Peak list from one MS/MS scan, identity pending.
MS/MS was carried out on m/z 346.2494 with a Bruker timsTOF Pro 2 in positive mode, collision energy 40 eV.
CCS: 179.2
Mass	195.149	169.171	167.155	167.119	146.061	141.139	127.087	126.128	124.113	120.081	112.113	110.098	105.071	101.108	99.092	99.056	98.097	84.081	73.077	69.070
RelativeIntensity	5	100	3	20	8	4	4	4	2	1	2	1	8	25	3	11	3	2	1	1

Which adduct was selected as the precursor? [M+H]+
What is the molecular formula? C20H31N3O2
Suggested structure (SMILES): C1CN(C(=O)NCc2ccccc2COC)CCCN1C1CCCC1
